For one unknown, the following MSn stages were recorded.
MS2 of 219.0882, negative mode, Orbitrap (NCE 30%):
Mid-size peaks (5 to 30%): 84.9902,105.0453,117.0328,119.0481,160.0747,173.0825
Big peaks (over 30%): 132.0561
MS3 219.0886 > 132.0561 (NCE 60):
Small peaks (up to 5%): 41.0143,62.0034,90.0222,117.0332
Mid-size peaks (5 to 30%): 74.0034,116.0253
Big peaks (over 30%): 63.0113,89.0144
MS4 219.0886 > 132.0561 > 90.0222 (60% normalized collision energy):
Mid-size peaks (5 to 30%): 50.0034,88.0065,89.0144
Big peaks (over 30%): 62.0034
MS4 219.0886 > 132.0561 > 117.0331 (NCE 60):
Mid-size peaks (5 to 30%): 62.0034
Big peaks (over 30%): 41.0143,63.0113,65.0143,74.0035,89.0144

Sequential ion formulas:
C10H11N4O2- -(C3H5NO2)-> C7H6N3- -(C2H4N)-> C5H2N2-
C10H11N4O2- -(C3H5NO2)-> C7H6N3- -(CH3)-> C6H3N3-
So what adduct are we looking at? [M-H]-. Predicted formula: C10H12N4O2. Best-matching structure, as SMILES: Cc1nn(C)cc1-c1ccn(CC(=O)O)n1.
